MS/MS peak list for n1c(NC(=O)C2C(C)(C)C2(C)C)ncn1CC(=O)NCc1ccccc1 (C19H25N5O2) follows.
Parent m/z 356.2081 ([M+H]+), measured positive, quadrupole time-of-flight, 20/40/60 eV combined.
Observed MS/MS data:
91.055|52 (C7H7+); 107.050|2 (C7H7O+); 125.097|7 (C8H13O+); 232.120|23 (C11H14N5O+); 258.100|17 (C12H12N5O2+); 338.199|7 (C19H24N5O+); 356.210|100 (C19H26N5O2+)
Collision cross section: 203.5
